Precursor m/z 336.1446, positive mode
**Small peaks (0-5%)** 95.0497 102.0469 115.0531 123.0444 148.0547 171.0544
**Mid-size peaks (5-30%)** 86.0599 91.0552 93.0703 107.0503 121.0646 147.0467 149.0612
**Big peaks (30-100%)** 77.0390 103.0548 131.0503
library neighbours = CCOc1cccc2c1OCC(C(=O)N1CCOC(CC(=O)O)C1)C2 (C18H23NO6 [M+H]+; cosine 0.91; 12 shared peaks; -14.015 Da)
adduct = [M+H]+
formula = C17H21NO6
fragments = 131.0503 C9H7O+; 103.0548 C8H7+; 91.0552 C7H7+; 86.0599 C4H8NO+; 77.0390 C6H5+
diagnostic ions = 91.0552 = benzyl/tropylium; 77.0390 = phenyl
smiles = CCOc1cccc2c1OCC(C(=O)N1CCOC(C(=O)O)C1)C2
instrument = Bruker timsTOF Pro 2
collision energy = 60 eV
ccs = 178.5
